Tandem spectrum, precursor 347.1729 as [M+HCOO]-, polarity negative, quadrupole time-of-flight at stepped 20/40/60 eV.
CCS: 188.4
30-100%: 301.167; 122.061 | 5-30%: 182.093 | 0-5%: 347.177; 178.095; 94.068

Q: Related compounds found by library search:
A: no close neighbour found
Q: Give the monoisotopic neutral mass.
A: 302.1743
Q: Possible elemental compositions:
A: C16H22N4O2 (+1.4 ppm), C15H27ClN2O2 (-4.7 ppm), C9H19FN10O (+6.5 ppm); 16 CHNOPSFCl formulas within 10 ppm
Q: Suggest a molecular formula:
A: C16H22N4O2
Q: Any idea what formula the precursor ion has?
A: C17H23N4O4-
Q: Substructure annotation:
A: lactam; urea; pyridine
Q: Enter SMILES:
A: Cc1ccc(CCNC(=O)NC2CC(=O)N(C3CC3)C2)cn1
Q: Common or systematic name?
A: 3-(1-cyclopropyl-5-oxopyrrolidin-3-yl)-1-[2-(6-methylpyridin-3-yl)ethyl]urea
